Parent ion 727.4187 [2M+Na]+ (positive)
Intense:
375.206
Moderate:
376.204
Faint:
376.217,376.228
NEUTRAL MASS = 352.2151
FORMULA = C22H28N2O2
PRECURSOR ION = C44H56N4NaO4+
INSTRUMENT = Bruker timsTOF Pro 2
COLLISION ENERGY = 60 eV
